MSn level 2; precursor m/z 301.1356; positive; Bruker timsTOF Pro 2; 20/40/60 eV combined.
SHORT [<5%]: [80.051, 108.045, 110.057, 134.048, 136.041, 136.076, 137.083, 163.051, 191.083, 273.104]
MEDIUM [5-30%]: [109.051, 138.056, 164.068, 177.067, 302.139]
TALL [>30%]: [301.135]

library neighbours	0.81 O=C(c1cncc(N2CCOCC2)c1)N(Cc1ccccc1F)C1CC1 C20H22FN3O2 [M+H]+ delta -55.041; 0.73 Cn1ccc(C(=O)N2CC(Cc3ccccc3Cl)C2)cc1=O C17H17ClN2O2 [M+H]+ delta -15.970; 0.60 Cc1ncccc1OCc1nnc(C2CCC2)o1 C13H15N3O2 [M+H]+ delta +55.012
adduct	[M+H]+
neutral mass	300.1274
candidate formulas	C11H25ClN2O3S (+2.9 ppm), C17H17FN2O2 (+3.1 ppm), C17H20N2OS (-4.4 ppm), C7H15F3N8O2 (+4.4 ppm), C9H21FN4O4S (+5.2 ppm); 37 CHNOPSFCl formulas within 10 ppm
formula	C17H17FN2O2
fragments	177.067 C9H9N2O2+; 138.056 C7H8NO2+; 109.051 C6H7NO+
smiles	Cn1cc(C(=O)N(Cc2cccc(F)c2)C2CC2)ccc1=O
